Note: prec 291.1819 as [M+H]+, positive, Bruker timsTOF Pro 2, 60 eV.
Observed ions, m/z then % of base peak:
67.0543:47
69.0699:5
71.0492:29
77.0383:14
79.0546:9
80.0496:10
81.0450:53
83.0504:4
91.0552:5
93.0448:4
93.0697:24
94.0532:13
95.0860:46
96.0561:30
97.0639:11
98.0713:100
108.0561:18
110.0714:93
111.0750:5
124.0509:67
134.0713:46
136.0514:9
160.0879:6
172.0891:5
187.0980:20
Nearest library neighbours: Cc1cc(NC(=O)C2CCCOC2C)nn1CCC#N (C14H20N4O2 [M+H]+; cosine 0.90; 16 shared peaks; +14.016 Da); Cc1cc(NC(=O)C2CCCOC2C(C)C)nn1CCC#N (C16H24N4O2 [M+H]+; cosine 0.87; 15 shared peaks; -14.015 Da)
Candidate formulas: C15H22N4O2 (+1.2 ppm), C10H23ClN8 (+4.1 ppm), C14H26O6 (+5.8 ppm); 11 CHNOPSFCl formulas within 10 ppm
Formula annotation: C15H22N4O2
What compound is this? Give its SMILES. CCC1OCCCC1C(=O)Nc1cc(C)n(CCC#N)n1
Which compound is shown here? N-[1-(2-cyanoethyl)-5-methyl-1H-pyrazol-3-yl]-2-ethyloxane-3-carboxamide
